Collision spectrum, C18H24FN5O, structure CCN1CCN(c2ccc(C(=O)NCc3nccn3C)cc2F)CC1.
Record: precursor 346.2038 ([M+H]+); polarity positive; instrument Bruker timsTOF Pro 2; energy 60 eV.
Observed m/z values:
- Tall, above 30% of base peak: 95.0296, 123.0241, 136.0322, 164.0514, 178.0896, 192.1056, 235.1240
- Medium, 5-30%: 70.0656, 84.0812, 95.0603, 97.0761, 99.0923, 108.0371, 109.0445, 116.0501, 135.0482, 136.0556, 149.0635, 150.0354, 151.0800
Ion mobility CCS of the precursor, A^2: 193.9
